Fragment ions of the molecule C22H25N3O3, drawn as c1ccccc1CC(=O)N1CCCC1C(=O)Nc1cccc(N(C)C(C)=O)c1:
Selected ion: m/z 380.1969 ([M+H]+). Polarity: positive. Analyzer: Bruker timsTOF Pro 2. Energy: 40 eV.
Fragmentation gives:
70.0657	884
171.0910	192
185.0958	392
212.1159	361
345.1376	999
